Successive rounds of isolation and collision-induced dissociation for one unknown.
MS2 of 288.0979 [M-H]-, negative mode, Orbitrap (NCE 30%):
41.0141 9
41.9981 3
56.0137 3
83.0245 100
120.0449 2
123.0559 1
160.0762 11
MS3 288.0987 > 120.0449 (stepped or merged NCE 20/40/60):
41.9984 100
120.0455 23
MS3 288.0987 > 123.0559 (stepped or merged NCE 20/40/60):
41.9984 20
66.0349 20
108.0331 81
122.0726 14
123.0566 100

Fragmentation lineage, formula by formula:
C14H14N3O4- -(C7H8N2O3)-> C7H6NO-
C14H14N3O4- -(C8H7NO3)-> C6H7N2O-
{"formula": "C14H15N3O4", "smiles": "CCC(NC(=O)c1cccc(C(=O)O)c1)c1noc(C)n1"}
